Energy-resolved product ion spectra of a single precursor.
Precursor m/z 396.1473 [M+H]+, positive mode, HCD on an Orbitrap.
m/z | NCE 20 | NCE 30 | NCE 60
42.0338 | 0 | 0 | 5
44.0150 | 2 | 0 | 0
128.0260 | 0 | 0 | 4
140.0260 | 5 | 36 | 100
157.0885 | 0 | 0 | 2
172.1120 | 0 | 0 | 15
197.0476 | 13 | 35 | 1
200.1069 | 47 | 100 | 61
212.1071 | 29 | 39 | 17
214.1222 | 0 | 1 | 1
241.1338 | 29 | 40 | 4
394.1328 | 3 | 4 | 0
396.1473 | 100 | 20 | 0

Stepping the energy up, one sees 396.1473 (C22H23ClN3O2+) lose its lead to 140.0260 (C7H7ClN+).
Fragments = 241.1338 C15H17N2O+; 212.1071 C14H14NO+; 200.1069 C13H14NO+; 197.0476 C9H10ClN2O+; 172.1120 C12H14N+; 140.0260 C7H7ClN+
Formula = C22H22ClN3O2
Smiles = C(=O)(CN1CCc2c(c(=O)c3cc(C)ccc3n2C)C1)Nc1ccccc1Cl
Name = N-(2-CHLOROPHENYL)-2-{5,8-DIMETHYL-10-OXO-1H,2H,3H,4H,5H,10H-BENZO[B]1,6-NAPHTHYRIDIN-2-YL}ACETAMIDE
